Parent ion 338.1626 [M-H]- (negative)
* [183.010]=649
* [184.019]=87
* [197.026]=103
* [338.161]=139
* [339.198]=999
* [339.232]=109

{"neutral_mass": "339.1695", "formula": "C18H21N5O2", "smiles": "Cn1ccc2c(C(=O)NCC3CC(c4nnc[nH]4)CC3O)cccc21", "instrument": "Bruker timsTOF Pro 2", "collision_energy": "stepped 20/40/60 eV", "ccs": "193.7"}
